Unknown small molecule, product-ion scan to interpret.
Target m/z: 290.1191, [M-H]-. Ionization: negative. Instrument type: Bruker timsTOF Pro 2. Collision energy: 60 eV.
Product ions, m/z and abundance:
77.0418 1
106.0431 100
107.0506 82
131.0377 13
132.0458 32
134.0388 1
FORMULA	C19H17NO2
SMILES	Cc1ccc(C(=O)NCc2ccc3ccccc3c2)cc1O
NAME	3-hydroxy-4-methyl-N-[(naphthalen-2-yl)methyl]benzamide
